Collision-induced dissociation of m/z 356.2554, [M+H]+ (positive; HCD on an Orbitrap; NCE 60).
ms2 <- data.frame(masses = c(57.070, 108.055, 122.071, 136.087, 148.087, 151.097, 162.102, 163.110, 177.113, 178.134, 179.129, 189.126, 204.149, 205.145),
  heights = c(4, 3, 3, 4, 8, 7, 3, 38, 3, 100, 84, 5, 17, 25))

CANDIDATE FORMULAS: C19H29N7 (-0.9 ppm), C21H32F3N (-1.6 ppm), C18H33N3O4 (+2.9 ppm), C16H35F2N3OS (+3.5 ppm), C16H30FN7O (-4.1 ppm); 8 CHNOPSFCl formulas within 5 ppm
FORMULA: C19H29N7
FRAGMENTS: 205.145 C11H17N4+; 204.149 C12H18N3+; 179.129 C9H15N4+; 178.134 C10H16N3+; 163.110 C9H13N3+
DIAGNOSTIC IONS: 57.070 = butyl cation
RDBE: 9
GROUPS: piperazine, pyrimidine
SMILES: CCNc1cc(C)nc(N2CCN(c3ccc(C(C)(C)C)nn3)CC2)n1
